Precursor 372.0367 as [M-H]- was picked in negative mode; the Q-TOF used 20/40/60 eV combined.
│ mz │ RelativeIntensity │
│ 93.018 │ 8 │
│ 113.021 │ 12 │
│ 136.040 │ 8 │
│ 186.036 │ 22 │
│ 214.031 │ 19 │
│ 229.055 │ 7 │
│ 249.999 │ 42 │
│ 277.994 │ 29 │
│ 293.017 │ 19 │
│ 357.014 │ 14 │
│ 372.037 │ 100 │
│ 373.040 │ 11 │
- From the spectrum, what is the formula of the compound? C15H13F2NO6S
- Give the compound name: 3-(2,6-difluorobenzenesulfonamido)-4,5-dimethoxybenzoic acid
- Structure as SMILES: COc1cc(C(=O)O)cc(NS(=O)(=O)c2c(F)cccc2F)c1OC
